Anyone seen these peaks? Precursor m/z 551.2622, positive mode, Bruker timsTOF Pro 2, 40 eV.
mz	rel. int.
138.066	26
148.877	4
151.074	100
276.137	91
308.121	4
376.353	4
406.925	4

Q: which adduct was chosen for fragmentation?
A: [2M+H]+
Q: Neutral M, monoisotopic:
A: 275.1270
Q: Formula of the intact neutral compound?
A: C14H17N3O3
Q: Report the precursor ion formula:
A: C28H35N6O6+
Q: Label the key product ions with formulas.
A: 151.074 C9H11O2+; 138.066 C6H8N3O+
Q: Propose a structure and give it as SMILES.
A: COc1ccc(CN(C)c2cc(O)ncn2)cc1OC
